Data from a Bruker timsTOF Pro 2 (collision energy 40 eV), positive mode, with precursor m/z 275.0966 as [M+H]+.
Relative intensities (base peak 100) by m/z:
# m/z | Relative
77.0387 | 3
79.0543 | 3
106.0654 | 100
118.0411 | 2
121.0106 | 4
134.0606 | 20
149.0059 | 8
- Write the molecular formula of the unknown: C13H14N4OS
- Structure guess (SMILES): c1(SCc2ccc(C(N)=O)cc2)nnc(C2CC2)[nH]1
